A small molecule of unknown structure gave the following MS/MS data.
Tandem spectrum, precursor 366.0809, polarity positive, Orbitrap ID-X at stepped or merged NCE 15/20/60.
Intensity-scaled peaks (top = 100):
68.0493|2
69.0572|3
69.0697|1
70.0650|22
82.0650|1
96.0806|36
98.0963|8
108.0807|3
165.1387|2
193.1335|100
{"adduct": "[M+H]+", "formula": "C16H20BrN3O2", "rdbe": "8", "groups": "lactam; tertiary amine; pyridine; pyrrolidine; aryl bromide", "smiles": "O=C1C(N2CCC(Oc3ccncc3Br)C2)CCN1C1CC1", "name": "3-[(3-bromopyridin-4-yl)oxy]-1'-cyclopropyl-[1,3'-bipyrrolidine]-2'-one"}
